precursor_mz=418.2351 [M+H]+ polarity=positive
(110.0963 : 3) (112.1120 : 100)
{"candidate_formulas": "C23H27N7O (+0.3 ppm), C17H37FNO7P (-3.2 ppm), C21H32N5O2P (-3.7 ppm), C20H33F2N3O2S (+4.0 ppm), C19H35N3O5S (-4.6 ppm); 41 CHNOPSFCl formulas within 5 ppm", "formula": "C23H27N7O", "fragments": "112.1120 C7H14N+; 110.0963 C7H12N+", "rdbe": "14", "smiles": "c1(-c2nn(CC3CCN(C)CC3)c3ncnc(N)c23)ccc2nc(OCC)ccc2c1", "instrument": "Orbitrap ID-X", "collision_energy": "45% (normalized)"}
